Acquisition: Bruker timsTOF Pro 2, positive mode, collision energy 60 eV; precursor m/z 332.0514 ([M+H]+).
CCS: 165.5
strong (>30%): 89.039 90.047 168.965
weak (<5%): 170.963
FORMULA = C14H14BrN5
SMILES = CN(C)c1ncnc2c1ncn2Cc1ccccc1Br
